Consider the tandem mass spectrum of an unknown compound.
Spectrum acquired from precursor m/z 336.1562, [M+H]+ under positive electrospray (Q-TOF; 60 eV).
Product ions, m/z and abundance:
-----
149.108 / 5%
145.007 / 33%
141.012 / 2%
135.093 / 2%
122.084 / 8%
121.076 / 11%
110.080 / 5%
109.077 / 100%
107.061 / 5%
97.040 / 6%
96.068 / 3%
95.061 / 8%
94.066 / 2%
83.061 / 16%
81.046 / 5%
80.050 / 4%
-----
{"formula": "C14H23F2N3O2S", "smiles": "CC(C)N(CC(F)F)S(=O)(=O)c1cn(C)nc1C1CCCC1"}
